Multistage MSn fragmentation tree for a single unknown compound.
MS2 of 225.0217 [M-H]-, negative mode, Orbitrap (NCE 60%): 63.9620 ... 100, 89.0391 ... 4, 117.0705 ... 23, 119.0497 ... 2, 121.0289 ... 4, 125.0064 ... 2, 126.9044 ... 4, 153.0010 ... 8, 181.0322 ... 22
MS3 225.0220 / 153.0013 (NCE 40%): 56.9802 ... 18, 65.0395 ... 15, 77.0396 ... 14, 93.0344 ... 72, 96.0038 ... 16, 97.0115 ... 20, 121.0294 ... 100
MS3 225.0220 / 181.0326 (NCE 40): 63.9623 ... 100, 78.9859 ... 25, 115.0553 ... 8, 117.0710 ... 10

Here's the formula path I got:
C10H9O4S-, minus C3H4O2 gives C7H5O2S-
C10H9O4S-, minus CO2 gives C9H9O2S-
{"formula": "C10H10O4S", "smiles": "O=C(O)c1ccc2c(c1)CCCS2(=O)=O"}
